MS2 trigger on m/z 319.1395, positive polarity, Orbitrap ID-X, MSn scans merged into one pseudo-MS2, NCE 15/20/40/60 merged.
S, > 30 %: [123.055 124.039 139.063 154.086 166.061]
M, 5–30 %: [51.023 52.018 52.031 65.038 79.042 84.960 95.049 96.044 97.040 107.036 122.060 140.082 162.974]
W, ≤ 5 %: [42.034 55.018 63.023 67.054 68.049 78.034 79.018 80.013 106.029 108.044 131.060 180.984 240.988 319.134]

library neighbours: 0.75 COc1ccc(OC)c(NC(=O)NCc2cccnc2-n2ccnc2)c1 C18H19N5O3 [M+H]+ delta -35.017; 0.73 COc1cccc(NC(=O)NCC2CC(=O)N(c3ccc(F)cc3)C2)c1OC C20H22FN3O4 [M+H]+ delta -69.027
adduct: [M+H]+
formula: C15H18N4O4
smiles: COc1ccc(NC(=O)NCCn2ncccc2=O)c(OC)c1
